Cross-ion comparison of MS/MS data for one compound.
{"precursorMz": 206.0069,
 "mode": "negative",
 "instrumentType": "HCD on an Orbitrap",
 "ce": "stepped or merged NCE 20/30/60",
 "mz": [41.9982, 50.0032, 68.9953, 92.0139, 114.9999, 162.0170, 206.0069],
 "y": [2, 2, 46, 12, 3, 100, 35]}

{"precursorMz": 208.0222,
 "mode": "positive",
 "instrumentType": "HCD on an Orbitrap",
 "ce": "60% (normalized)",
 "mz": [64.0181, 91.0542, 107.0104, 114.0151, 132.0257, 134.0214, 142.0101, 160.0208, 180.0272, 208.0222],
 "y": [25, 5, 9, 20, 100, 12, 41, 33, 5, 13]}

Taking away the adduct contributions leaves 207.0142 from 206.0069 as [M-H]-, 207.0149 from 208.0222 as [M+H]+.
What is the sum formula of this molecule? C7H4F3NO3. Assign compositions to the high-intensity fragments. from the [M-H]- precursor, 162.0170 C6H3F3NO-, 92.0139 C5H2NO-, 68.9953 CF3-. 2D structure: O=C(O)c1ccc(C(F)(F)F)[nH]c1=O.
